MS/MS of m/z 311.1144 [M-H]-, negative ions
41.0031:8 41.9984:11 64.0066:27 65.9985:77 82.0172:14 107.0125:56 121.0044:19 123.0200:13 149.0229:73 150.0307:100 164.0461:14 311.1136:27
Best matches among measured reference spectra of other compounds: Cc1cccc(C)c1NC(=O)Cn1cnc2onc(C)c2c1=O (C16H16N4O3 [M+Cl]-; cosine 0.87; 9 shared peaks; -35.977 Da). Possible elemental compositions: C8H17F5N4O3 (-1.3 ppm), C16H16N4O3 (-1.8 ppm), C9H16N10OS (-4.0 ppm); 23 CHNOPSFCl formulas within 5 ppm. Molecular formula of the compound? C16H16N4O3. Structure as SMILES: CCc1ccc(NC(=O)Cn2cnc3onc(C)c3c2=O)cc1. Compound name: N-(4-ETHYLPHENYL)-2-{3-METHYL-4-OXO-4H,5H-[1,2]OXAZOLO[5,4-D]PYRIMIDIN-5-YL}ACETAMIDE. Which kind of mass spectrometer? Orbitrap ID-X, MSn scans merged into one pseudo-MS2. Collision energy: stepped or merged NCE 20/30/40/60.
